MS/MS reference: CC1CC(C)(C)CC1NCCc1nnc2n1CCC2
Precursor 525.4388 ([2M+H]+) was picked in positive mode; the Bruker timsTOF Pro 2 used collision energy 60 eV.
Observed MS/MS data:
69.0680 6
97.0773 4
111.1171 2
124.0868 100
125.0820 6
125.0948 3
136.0897 4
140.1440 39
263.2201 7
CCS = 237.3
